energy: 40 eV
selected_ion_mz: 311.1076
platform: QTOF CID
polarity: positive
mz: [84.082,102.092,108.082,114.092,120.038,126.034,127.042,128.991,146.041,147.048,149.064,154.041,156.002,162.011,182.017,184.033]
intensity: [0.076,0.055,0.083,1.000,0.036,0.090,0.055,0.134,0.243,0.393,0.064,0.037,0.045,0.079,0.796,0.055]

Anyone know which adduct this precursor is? [M+H]+
Which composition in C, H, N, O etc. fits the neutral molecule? C14H16ClFN4O
Anyone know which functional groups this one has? alcohol, tertiary amine, benzene ring, pyrrolidine, aryl fluoride, aryl chloride
Structure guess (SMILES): C1CCC(CO)N1Cc1cn(-c2cc(F)cc(Cl)c2)nn1
